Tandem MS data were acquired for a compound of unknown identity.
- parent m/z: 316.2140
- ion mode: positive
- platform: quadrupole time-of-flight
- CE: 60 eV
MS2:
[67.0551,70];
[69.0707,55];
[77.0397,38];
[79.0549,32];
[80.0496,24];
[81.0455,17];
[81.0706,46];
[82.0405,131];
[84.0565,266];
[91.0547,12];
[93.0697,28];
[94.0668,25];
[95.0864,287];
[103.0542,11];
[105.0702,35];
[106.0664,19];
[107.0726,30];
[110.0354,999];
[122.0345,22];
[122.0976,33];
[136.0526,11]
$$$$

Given [M+H]+, one obtains M = 316.2140 - 1.0073 = 315.2067 Da.
10 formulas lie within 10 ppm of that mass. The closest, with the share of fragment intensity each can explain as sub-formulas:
C14H26FN5O2 -1.0 ppm, 99%
C17H25N5O +2.6 ppm, 100%
C15H30N3O2P -2.7 ppm, 99%
C14H29N5OS -8.1 ppm, 98%
Most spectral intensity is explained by C17H25N5O; it sits at +2.6 ppm with RDBE 8.
Key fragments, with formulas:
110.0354 C4H4N3O+, loss of C13H22N2
95.0864 C7H11+, loss of C10H15N5O
84.0565 C3H6N3+, loss of C14H20N2O
82.0405 C3H4N3+, loss of C14H22N2O
81.0706 C6H9+, loss of C11H17N5O
69.0707 C5H9+, loss of C12H17N5O
67.0551 C5H7+, loss of C12H19N5O
Observed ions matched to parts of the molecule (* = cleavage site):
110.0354 *C(=O)Nc1cnn(*)c1
95.0864 *CC1CCC(*)CC1
84.0565 *Nc1cnn(*)c1
82.0405 *Nc1cnn(*)c1
Result: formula C17H25N5O, SMILES CC(C1CC1)n1cc(NC(=O)NCC2CCC(C#N)CC2)cn1
